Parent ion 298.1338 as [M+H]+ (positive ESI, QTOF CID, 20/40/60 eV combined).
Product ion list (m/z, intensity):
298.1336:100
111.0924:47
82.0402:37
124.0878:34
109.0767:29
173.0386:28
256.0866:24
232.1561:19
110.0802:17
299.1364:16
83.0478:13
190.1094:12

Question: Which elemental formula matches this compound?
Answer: C12H19N5O2S
Question: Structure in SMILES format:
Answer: Cc1nn(C)c(C)c1S(=O)(=O)Nc1ccn(C(C)C)n1
